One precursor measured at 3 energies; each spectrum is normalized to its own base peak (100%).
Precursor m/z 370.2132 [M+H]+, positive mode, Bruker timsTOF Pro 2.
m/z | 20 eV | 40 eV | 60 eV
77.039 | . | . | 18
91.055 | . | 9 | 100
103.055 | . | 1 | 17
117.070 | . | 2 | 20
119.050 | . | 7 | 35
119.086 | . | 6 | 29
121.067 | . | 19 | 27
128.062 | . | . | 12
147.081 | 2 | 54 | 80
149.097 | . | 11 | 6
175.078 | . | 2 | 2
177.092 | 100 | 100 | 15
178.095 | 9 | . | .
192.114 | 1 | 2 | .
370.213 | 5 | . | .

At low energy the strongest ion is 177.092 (C11H13O2+), but at high energy 91.055 (C7H7+) outgrows it.
Q: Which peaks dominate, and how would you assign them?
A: 177.092 C11H13O2+; 149.097 C10H13O+; 147.081 C10H11O+; 128.062 C10H8+; 121.067 C8H9O+; 119.086 C9H11+; 119.050 C8H7O+; 117.070 C9H9+
Q: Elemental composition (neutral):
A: C21H27N3O3
Q: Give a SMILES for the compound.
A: COc1cc2c(cc1CNCc1ccnc(N3CCOCC3)c1)OC(C)C2
